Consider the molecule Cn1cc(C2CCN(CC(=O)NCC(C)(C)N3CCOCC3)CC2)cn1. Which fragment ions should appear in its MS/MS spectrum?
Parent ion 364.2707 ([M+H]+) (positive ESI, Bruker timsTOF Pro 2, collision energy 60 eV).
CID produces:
up to 5%: 83.061; 88.076; 142.123
5 to 30%: 70.066; 95.061; 178.134
over 30%: 107.061; 135.092
